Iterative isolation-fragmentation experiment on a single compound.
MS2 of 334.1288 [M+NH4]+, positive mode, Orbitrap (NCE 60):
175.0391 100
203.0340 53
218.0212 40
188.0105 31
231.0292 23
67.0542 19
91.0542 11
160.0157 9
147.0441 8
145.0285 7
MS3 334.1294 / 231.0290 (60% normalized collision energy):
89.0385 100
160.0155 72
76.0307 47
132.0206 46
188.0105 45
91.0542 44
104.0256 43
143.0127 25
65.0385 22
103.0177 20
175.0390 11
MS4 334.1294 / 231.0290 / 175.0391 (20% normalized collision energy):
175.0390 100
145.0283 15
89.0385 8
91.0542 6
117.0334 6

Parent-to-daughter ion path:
C17H20NO6+, minus C5H13NO gives C12H7O5+, minus C2O2 gives C10H7O3+
- Assigned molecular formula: C17H16O6
- Name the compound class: Furanocoumarins
- In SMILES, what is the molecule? COc1c2ccoc2c(OCC2OC2(C)C)c2oc(=O)ccc12
- State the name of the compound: Byakangelicol
